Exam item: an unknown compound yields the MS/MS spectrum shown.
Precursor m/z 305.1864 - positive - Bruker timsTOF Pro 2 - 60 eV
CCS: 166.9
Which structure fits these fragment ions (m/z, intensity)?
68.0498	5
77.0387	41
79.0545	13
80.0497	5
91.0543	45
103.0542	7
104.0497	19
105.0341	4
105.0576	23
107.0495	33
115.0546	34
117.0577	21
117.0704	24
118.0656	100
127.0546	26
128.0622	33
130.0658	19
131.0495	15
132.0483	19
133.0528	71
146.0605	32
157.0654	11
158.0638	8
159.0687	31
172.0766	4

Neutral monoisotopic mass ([M+H]+): 305.1864 - 1.0073 = 304.1791 Da
For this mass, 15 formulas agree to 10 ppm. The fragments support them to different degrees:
C17H24N2O3 +1.4 ppm, 96%
C11H25N6O2P +4.8 ppm, 41%
C10H21FN8O2 +6.5 ppm, 52%
C15H21FN6 -6.7 ppm, 64%
m/z 159.0687 fits C17H24N2O3 (as C10H9NO+) and rules out C15H21FN6.
Looks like C17H24N2O3 is the answer: fragments fit, +1.4 ppm, RDBE 7.
My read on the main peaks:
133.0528 C8H7NO+, loss of C9H18NO2
118.0656 C8H8N+, loss of C9H17NO3
115.0546 C9H7+, loss of C8H18N2O3
91.0543 C7H7+, loss of C10H18N2O3; benzyl/tropylium
77.0387 C6H5+, loss of C11H20N2O3; phenyl
Annotation: C(CCC#N)Oc1cccc(CN2CC(OC)CC2CO)c1, C17H24N2O3
